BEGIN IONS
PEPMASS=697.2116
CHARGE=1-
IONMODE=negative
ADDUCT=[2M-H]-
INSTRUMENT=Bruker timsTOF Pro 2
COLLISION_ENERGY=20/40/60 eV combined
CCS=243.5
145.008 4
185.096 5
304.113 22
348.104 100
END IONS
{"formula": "C16H19N3O4S", "precursor_ion": "C32H37N6O8S2-", "fragments": "145.008 C4H5N2O2S-", "rdbe": "9", "smiles": "Cn1nccc1S(=O)(=O)N1CC(CCC(=O)O)Cc2ccccc21", "name": "3-{1-[(1-methyl-1H-pyrazol-5-yl)sulfonyl]-1,2,3,4-tetrahydroquinolin-3-yl}propanoic acid"}
